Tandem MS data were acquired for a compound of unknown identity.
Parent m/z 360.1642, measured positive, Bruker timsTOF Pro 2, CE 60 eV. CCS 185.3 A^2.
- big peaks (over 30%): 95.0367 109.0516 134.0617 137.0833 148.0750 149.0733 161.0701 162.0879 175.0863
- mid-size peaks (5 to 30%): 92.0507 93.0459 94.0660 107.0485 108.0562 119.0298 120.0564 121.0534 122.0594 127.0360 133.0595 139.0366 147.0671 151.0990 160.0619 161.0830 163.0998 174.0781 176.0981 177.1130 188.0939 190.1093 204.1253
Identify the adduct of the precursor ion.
[M+H]+
Proposed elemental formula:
C18H19F2N5O
Connectivity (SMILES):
CCCc1cc(N2CCOC(c3ccc(F)cc3F)C2)n2ncnc2n1
